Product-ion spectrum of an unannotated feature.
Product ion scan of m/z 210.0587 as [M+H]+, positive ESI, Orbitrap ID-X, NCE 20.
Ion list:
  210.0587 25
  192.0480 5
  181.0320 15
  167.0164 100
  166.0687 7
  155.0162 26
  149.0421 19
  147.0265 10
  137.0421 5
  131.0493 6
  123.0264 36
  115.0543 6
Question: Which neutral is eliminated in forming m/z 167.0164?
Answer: C2H5N
Question: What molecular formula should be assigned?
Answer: C10H11NO2S
Question: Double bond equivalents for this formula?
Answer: 6
Question: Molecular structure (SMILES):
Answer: O=C(O)c1cc2c(s1)CN(C1CC1)C2
